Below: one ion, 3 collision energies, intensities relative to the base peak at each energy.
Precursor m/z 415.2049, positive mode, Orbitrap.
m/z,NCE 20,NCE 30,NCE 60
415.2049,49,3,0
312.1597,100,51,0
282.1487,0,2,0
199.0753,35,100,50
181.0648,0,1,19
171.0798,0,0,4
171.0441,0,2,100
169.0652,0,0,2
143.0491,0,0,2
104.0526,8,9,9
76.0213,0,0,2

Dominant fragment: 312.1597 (C19H22NO3+) at low energy, 171.0441 (C11H7O2+) at high energy.
adduct: [M+H]+
fragments: 312.1597 C19H22NO3+; 199.0753 C13H11O2+; 181.0648 C13H9O+; 171.0441 C11H7O2+
formula: C23H30N2O3S
smiles: CCOc1ccc2ccccc2c1C(=O)NCC1(N2CCSCC2)CCOCC1
